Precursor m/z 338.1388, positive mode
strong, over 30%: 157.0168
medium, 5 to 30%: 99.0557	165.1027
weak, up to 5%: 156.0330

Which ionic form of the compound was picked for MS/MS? [M+H]+. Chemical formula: C15H20ClN5O2. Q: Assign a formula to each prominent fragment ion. 165.1027 C9H13N2O+, 157.0168 C6H6ClN2O+, 99.0557 C4H7N2O+. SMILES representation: Cc1nnc(CC2CCC(NC(=O)c3nn(C)c(C)c3Cl)C2)o1. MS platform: Bruker timsTOF Pro 2. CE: 40 eV. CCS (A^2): 175.1.
